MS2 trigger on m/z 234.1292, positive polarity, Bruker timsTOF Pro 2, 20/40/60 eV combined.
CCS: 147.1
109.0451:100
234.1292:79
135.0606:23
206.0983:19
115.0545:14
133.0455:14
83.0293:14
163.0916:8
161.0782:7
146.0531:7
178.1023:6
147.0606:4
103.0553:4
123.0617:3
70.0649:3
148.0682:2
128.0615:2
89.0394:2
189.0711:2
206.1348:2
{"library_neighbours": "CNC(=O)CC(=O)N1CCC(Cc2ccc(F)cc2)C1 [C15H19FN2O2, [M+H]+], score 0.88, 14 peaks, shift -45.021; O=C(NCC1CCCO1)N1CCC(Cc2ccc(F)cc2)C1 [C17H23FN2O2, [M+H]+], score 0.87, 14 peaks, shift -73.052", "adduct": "[M+H-NH3]+", "candidate_formulas": "C14H19FN2O (+1.3 ppm), C11H20F2N2O2 (-3.2 ppm), C17H18N2 (+5.9 ppm), C9H22N4O2S (+8.5 ppm); 9 CHNOPSFCl formulas within 10 ppm", "formula": "C14H19FN2O", "neutral_losses": "C2H4 (ethylene) to 206.0983", "smiles": "NCCC(=O)N1CCCC1Cc1cccc(F)c1"}
